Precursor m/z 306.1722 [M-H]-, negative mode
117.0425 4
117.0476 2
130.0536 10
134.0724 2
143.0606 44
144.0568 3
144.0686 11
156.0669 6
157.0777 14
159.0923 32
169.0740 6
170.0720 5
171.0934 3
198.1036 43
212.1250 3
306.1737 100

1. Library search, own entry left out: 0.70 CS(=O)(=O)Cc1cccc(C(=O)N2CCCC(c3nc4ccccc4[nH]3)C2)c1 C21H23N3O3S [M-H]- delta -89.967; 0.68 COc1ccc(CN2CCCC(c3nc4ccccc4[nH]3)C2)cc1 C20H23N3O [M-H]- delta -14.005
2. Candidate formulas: C18H21N5 (-0.7 ppm), C12H26ClN5O2 (+6.4 ppm), C18H26FNS (+8.1 ppm), C10H22FN7O3 (+8.7 ppm), C13H27FN3O2P (-9.8 ppm); 16 CHNOPSFCl formulas within 10 ppm
3. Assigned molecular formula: C18H21N5
4. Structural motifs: tertiary amine; benzene ring; pyridine; piperidine; imidazole
5. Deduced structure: Nc1cc(CN2CCC(c3nc4ccccc4[nH]3)CC2)ccn1
6. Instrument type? Bruker timsTOF Pro 2
7. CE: 40 eV
8. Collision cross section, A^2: 179.9
